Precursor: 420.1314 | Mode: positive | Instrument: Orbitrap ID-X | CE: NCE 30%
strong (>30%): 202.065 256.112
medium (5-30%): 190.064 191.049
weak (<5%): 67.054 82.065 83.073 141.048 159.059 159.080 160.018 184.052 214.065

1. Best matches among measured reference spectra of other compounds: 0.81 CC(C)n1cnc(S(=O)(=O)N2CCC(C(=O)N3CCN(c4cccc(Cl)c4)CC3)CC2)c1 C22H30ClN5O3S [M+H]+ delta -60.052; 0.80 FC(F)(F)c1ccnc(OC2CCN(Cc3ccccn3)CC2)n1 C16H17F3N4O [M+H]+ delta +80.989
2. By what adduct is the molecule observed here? [M+H]+
3. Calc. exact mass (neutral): 419.1239
4. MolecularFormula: C16H20F3N5O3S
5. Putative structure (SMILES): CC(C)n1cnc(S(=O)(=O)N2CCC(Oc3nccc(C(F)(F)F)n3)CC2)c1
6. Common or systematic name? 2-[(1-{[1-(propan-2-yl)-1H-imidazol-4-yl]sulfonyl}piperidin-4-yl)oxy]-4-(trifluoromethyl)pyrimidine
